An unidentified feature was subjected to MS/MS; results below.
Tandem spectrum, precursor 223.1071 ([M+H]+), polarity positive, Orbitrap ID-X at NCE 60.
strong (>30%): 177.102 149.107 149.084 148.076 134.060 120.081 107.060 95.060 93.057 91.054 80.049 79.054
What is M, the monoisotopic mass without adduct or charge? 222.1004. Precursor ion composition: C11H15N2O3+. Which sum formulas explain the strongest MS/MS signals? 177.102 C10H13N2O+, 149.107 C9H13N2+, 149.084 C9H11NO+, 148.076 C9H10NO+, 134.060 C8H8NO+, 107.060 C6H7N2+, 95.060 C5H7N2+. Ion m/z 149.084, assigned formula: C9H11NO+. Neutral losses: CH2O2 (formic acid (or H2O + CO)) to 177.102. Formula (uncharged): C11H14N2O3. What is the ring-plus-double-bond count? 6. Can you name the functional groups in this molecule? carboxylic acid. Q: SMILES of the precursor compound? O=C(O)Cn1nc2c(cc1=O)CCCCC2.
